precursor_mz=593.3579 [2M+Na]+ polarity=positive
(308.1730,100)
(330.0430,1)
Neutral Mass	285.1841
Formula	C17H23N3O
Rdbe	8
Instrument	Bruker timsTOF Pro 2
Collision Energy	20/40/60 eV combined
Ccs	246.8
